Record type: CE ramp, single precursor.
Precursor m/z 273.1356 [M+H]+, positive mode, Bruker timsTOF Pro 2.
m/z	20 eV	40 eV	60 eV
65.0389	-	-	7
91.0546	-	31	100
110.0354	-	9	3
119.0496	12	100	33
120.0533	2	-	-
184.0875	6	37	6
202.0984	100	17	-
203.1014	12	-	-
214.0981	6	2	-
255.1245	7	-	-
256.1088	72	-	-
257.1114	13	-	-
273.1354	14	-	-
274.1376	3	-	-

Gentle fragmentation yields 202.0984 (C11H12N3O+) as the main ion, while stronger fragmentation makes 91.0546 (C7H7+) the main ion.
1. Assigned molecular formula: C14H16N4O2
2. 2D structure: Cc1ccc(C(=O)Nc2ccn(CCC(N)=O)n2)cc1
